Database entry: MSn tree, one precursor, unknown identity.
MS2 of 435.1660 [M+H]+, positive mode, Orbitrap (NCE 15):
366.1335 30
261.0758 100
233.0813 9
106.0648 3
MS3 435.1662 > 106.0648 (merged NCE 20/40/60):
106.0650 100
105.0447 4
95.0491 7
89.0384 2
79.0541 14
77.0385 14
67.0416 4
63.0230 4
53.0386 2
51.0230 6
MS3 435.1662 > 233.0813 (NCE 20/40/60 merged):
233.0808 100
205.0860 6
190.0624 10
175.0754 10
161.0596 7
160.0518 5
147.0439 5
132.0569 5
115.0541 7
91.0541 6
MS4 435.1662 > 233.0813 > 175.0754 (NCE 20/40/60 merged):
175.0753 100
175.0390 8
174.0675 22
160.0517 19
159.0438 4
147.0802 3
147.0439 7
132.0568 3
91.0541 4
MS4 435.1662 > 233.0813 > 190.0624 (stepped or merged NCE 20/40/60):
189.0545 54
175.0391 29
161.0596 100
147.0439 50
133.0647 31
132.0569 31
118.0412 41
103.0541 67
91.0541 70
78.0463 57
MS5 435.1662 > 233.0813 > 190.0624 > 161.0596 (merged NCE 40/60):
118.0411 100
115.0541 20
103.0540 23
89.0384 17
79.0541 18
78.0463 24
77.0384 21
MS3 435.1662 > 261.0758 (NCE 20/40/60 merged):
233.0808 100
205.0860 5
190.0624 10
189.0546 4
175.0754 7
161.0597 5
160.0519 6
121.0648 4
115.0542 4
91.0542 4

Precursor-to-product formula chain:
C23H23N4O5+ -(C16H15N3O5)-> C7H8N+
C23H23N4O5+ -(C10H10N4O)-> C13H13O4+ -(C2H2O2)-> C11H11O2+
C23H23N4O5+ -(C10H10N4O)-> C13H13O4+ -(C2H3O)-> C11H10O3+ -(CHO)-> C10H9O2+
C23H23N4O5+ -(C9H10N4)-> C14H13O5+
formula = C23H22N4O5
smiles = COc1cc(OC)c2c(C)c(CC(=O)Nc3ccc(Cn4cncn4)cc3)c(=O)oc2c1
